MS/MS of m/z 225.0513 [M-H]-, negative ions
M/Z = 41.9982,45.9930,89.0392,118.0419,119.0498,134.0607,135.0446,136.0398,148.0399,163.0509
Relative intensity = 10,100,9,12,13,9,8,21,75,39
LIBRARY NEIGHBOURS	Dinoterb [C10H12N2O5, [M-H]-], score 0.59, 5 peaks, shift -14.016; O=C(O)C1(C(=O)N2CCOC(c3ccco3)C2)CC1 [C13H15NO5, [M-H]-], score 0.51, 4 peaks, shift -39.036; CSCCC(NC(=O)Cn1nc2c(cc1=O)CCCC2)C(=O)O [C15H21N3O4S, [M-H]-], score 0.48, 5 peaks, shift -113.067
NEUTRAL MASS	226.0590
FORMULA	C9H10N2O5
PRECURSOR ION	C9H9N2O5-
SMILES	NC(Cc1ccc(O)c([N+](=O)[O-])c1)C(=O)O
NAME	3-Nitro-L-tyrosine
INSTRUMENT	Orbitrap ID-X
COLLISION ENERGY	60% (normalized)
